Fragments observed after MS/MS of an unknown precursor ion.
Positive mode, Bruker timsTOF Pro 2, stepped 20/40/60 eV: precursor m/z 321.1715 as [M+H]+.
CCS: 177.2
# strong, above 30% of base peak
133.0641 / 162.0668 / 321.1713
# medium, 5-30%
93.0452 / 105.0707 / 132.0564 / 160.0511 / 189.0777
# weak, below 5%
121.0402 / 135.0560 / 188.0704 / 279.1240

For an [M+H]+ ion, the uncharged species has mass 321.1715 - 1.0073 = 320.1642 Da.
The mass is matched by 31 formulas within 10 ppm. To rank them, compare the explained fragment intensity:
C19H20N4O +1.6 ppm, 100%
C16H21FN4O2 -2.0 ppm, 97%
C16H24N4OS -8.9 ppm, 97%
C11H22ClFN8 +0.7 ppm, 93%
C14H20F4N4 +5.7 ppm, 85%
Selected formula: C19H20N4O (error +1.6 ppm, RDBE 12).
Can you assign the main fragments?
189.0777 C9H9N4O+, loss of C10H12
162.0668 C8H8N3O+, loss of C11H13N
160.0511 C8H6N3O+, loss of C11H15N
133.0641 C9H9O+, loss of C10H12N4
132.0564 C7H6N3+, loss of C12H15NO
Rough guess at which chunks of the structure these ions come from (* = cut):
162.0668 *C(=O)c1cnc2[nH]c(C)nc2c1
160.0511 *C(=O)c1cnc2[nH]c(C)nc2c1
132.0564 *c1cnc2[nH]c(C)nc2c1
Everything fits C=CCN(CCc1ccccc1)C(=O)c1cnc2[nH]c(C)nc2c1, a C19H20N4O molecule.
